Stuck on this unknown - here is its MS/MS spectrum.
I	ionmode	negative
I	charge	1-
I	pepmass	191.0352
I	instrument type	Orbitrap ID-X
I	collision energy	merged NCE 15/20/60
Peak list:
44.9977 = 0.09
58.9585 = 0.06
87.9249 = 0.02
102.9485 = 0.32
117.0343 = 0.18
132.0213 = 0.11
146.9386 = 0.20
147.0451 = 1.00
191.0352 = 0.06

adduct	[M-H]-
formula	C10H8O4
rdbe	7
smiles	COc1c(C(=O)O)oc2ccccc12
